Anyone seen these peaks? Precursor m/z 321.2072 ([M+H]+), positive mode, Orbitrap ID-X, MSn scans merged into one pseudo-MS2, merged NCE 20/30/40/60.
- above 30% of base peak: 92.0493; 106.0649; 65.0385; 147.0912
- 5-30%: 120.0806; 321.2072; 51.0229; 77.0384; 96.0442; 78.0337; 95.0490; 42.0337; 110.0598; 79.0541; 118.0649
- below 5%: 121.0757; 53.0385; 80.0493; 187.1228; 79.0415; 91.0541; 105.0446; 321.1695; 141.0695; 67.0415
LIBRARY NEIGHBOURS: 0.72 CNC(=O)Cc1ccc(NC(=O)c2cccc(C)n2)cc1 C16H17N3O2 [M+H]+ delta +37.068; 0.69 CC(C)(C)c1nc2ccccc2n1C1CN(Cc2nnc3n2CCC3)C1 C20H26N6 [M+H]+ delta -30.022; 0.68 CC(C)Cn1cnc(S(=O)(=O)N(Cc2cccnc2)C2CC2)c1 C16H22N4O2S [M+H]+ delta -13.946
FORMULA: C20H24N4
SMILES: CC(C)(C)c1nc2ccccc2n1C1CN(Cc2cccnc2)C1
